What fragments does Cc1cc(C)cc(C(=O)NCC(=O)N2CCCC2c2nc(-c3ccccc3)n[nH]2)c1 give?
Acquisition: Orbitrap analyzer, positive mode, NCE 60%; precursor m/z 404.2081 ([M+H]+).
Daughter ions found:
198.1024,106 146.0709,999 133.0644,351 123.0801,56 105.0695,52
104.0491,20 70.0648,300
